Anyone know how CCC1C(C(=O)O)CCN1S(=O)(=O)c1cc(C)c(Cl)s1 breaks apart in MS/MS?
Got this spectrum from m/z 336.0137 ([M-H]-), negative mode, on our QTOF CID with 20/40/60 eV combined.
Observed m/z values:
                 m/z    RelativeIntensity
-----------------------------------------
            292.0236                  100
            130.9732                   22
            336.0119                    8
            194.9349                    7
            209.9455                    3
CCS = 176.3
